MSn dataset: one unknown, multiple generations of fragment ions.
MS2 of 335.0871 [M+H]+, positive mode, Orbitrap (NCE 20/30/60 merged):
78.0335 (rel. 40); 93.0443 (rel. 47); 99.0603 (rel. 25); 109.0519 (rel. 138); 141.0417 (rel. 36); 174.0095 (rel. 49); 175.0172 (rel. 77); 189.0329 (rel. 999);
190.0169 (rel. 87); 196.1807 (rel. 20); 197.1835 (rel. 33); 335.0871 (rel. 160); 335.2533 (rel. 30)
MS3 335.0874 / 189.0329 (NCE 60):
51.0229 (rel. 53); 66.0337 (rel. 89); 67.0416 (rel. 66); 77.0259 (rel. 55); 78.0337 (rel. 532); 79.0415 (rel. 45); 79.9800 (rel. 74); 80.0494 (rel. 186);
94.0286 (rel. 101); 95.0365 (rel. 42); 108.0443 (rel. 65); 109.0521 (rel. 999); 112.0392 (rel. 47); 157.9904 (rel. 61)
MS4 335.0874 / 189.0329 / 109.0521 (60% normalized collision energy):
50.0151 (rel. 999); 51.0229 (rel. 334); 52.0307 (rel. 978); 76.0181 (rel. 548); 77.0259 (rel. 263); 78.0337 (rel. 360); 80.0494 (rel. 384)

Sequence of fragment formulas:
C13H17F2N2O4S+, minus C7H8F2O gives C6H9N2O3S+, minus H2NO2S gives C6H7NO+
formula	C13H16F2N2O4S
smiles	COc1ccc(S(=O)(=O)NC(=O)C2CCC(F)(F)CC2)cn1
